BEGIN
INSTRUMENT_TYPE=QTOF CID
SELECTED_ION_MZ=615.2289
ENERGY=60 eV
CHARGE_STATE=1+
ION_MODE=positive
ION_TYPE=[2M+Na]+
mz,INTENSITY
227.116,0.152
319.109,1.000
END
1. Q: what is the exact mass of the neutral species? 296.1195
2. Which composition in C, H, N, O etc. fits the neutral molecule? C14H20N2O3S
3. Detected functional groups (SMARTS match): amide, sulfonamide, benzene ring
4. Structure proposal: Cc1ccccc1CN(C)C(=O)CN1CCCS1(=O)=O
